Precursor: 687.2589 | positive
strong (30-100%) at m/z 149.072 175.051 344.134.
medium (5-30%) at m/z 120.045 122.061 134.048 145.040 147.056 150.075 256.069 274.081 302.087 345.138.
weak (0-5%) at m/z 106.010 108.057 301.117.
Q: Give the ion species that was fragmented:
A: [2M+H]+
Q: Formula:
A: C14H16F3N5O2
Q: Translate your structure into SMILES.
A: c1c(C(=O)N(CC(F)(F)F)C(C)C)ccc(OC)c1-n1cnnn1
Q: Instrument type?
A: Bruker timsTOF Pro 2
Q: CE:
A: 60 eV
Q: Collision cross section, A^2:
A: 241.9
